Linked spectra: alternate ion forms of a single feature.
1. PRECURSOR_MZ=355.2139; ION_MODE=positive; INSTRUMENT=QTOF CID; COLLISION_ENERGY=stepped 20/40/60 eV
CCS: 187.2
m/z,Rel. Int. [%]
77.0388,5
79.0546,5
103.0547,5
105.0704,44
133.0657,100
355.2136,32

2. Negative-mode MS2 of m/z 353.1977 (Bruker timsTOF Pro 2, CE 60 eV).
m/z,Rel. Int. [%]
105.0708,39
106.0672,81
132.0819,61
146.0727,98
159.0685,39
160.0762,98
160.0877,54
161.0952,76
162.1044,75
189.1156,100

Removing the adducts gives 354.2066 from 355.2139 as [M+H]+; 354.2050 from 353.1977 as [M-H]-.
Formula	C20H26N4O2
Fragments	from the [M+H]+ precursor, 133.0657 C9H9O+; 105.0704 C8H9+; 103.0547 C8H7+; 79.0546 C6H7+; 77.0388 C6H5+
Smiles	COCc1n[nH]c(C2CN(C(=O)c3c(C)cccc3C)CC2C2CC2)n1
